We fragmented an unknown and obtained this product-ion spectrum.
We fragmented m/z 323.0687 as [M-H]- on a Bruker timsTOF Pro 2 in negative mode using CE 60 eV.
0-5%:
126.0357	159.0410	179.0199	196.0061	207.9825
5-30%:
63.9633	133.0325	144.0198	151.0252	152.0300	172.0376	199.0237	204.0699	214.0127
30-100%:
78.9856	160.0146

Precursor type [M-H]-; M(neutral) = 323.0687 + 1.0073 = 324.0760 Da.
86 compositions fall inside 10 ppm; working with C12H15F3N2O3S (+1.3 ppm; RDBE 5).
Here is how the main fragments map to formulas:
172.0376 C8H5F3N-, loss of C4H9NO3S
152.0300 C8H4F2N-, loss of C4H10FNO3S
144.0198 C7H3F3-, loss of C5H11N2O3S
78.9856 CH3O2S-, loss of C11H11F3N2O
63.9633 O2S-, loss of C12H14F3N2O
Structural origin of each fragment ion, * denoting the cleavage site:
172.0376 *NCc1cc(*)cc(C(F)(F)F)c1
144.0198 *c1cc(*)cc(C(F)(F)F)c1
78.9856 *S(C)(=O)=O
These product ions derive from CN(C)C(=O)NCc1cc(C(F)(F)F)cc(S(C)(=O)=O)c1, molecular formula C12H15F3N2O3S.
